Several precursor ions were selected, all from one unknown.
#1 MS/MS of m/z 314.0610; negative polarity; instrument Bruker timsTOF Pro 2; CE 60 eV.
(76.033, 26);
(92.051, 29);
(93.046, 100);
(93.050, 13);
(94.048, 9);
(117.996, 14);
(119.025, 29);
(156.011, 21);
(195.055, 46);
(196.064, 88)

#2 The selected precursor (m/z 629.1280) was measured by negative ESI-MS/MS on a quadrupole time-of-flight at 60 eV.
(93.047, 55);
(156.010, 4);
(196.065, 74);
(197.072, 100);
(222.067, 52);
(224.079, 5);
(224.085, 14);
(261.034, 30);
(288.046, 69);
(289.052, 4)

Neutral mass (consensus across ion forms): 315.0683 from 314.0610 as [M-H]-; 315.0676 from 629.1280 as [2M-H]-
formula: C15H13N3O3S
fragments: from the [2M-H]- precursor, 197.072 C12H9N2O-; 93.047 C5H5N2-
smiles: C#CCNS(=O)(=O)c1cccc(C(=O)Nc2ccncc2)c1
